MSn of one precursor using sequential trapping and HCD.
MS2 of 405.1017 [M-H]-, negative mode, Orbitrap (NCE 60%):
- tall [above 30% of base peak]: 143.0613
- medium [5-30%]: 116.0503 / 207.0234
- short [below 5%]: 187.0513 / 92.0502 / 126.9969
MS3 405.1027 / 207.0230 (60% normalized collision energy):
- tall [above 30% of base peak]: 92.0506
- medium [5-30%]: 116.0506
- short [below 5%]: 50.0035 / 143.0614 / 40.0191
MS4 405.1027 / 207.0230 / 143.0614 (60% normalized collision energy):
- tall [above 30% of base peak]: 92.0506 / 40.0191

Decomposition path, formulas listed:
C21H17N4O3S-, minus C12H10N2O gives C9H7N2O2S-, minus O2S gives C9H7N2-
FORMULA	C21H18N4O3S
SMILES	O=S(=O)(Nc1ccc(OCc2ccncc2)cc1)c1cnn(-c2ccccc2)c1
NAME	1-phenyl-N-{4-[(pyridin-4-yl)methoxy]phenyl}-1H-pyrazole-4-sulfonamide
